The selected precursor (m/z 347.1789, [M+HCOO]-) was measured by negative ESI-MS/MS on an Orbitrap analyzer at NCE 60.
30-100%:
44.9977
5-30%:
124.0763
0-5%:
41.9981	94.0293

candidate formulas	C15H24F2N2O2 (+0.4 ppm), C8H24F2N8S (-1.9 ppm), C17H28ClFO (-1.9 ppm), C18H23FN2O (+4.2 ppm); 10 CHNOPSFCl formulas within 5 ppm
formula	C15H24F2N2O2
precursor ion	C16H25F2N2O4-
smiles	CC(C)NC(=O)C1CCCC(NC(=O)C2C(C)C2(F)F)C1
